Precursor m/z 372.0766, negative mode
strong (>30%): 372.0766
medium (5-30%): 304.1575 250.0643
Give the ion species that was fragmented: [M+Cl]-. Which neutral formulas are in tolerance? C12H21Cl2N5O2 (-0.1 ppm), C17H20ClNO4 (-2.6 ppm), C16H12FN7O (-4.6 ppm); 32 CHNOPSFCl formulas within 5 ppm. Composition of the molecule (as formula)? C17H20ClNO4. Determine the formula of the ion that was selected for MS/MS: C17H20Cl2NO4-. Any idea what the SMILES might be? CC(C)(Oc1ccc(Cl)cc1)C(=O)NCCC(O)c1ccco1. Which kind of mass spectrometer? Orbitrap ID-X. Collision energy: NCE 15/20/60 merged.
